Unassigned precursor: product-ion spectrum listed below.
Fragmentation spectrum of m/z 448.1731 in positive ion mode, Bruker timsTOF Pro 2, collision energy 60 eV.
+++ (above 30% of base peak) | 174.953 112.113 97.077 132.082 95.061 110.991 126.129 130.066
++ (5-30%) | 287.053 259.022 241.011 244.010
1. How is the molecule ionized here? [M+H]+
2. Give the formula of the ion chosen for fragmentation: C22H30N3O3S2+
3. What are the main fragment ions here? 244.010 C9H10NO3S2+; 174.953 C5H3O3S2+; 132.082 C9H10N+; 130.066 C9H8N+; 126.129 C8H16N+; 112.113 C7H14N+; 110.991 C5H3OS+
4. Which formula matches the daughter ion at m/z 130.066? C9H8N+
5. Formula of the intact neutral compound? C22H29N3O3S2
6. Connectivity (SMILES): CCN(CC)C1CCN(C(=O)c2sccc2S(=O)(=O)N2CCc3ccccc3C2)C1
